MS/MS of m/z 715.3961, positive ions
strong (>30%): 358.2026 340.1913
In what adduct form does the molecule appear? [2M+H]+. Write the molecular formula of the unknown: C21H27NO4. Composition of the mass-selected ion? C42H55N2O8+. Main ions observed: 358.2026 C21H28NO4+, 340.1913 C21H26NO3+. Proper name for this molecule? methyl 4-{[2-(3-hydroxyadamantan-1-yl)acetamido]methyl}benzoate. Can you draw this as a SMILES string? c1cc(C(=O)OC)ccc1CNC(=O)CC12CC3CC(CC(O)(C3)C1)C2. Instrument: Bruker timsTOF Pro 2. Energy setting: 40 eV. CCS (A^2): 265.0.
